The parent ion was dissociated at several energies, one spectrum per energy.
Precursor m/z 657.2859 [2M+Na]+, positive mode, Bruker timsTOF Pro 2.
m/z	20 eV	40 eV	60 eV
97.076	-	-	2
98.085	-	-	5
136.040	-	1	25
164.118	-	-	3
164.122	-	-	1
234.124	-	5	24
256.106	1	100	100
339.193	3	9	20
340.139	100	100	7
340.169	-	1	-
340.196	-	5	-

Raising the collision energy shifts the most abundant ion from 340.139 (C15H19N5NaO3+) to 256.106 (C12H15N3NaO2+).
Write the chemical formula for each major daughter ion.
340.139 C15H19N5NaO3+, 256.106 C12H15N3NaO2+, 234.124 C12H16N3O2+, 136.040 C7H6NO2+
What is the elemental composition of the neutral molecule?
C15H19N5O3
Enter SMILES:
COc1ncccc1C(=O)N1CCN(C)C(c2nc(C)no2)C1
